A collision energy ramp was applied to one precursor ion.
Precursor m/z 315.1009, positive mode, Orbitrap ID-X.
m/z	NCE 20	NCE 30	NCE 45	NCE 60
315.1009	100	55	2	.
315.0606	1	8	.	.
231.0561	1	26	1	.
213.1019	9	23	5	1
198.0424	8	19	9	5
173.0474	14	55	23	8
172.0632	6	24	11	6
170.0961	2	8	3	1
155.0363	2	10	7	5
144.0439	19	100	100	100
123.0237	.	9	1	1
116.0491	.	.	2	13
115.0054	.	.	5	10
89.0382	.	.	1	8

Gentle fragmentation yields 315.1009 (C16H16ClN4O+) as the main ion, while stronger fragmentation makes 144.0439 (C9H6NO+) the main ion.
{"adduct": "[M+H]+", "fragments": "213.1019 C13H13N2O+; 198.0424 C8H9ClN3O+; 172.0632 C7H11ClN3+; 144.0439 C9H6NO+; 116.0491 C8H6N+; 115.0054 C4H4ClN2+", "formula": "C16H15ClN4O", "smiles": "O=C(c1cc2ccccc2[nH]1)N1CC(Cn2cc(Cl)cn2)C1"}
